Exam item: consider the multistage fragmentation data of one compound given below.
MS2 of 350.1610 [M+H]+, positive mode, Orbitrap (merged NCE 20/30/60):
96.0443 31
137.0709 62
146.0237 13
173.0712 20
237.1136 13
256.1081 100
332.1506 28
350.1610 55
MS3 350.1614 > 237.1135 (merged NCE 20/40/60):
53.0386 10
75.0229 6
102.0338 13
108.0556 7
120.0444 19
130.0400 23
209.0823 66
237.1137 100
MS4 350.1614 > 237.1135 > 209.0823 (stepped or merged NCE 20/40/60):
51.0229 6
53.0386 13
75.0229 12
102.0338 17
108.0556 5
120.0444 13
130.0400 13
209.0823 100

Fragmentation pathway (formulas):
C19H20N5O2+ -(C5H7NO2)-> C14H13N4+ -(C2H4)-> C12H9N4+
Q: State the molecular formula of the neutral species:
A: C19H19N5O2
Q: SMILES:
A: CCn1nc(C)cc1C(=O)Nc1cccc(C(=O)Nc2ccccn2)c1
